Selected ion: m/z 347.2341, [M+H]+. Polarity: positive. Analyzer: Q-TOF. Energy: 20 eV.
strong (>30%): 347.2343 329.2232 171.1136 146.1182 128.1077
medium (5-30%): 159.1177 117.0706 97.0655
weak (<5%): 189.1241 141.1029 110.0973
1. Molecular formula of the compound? C20H30N2O3
2. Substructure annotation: alcohol; urea; benzene ring
3. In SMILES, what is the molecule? CC1CCCc2ccccc2C1NC(=O)N(C)CC1(O)CCOCC1
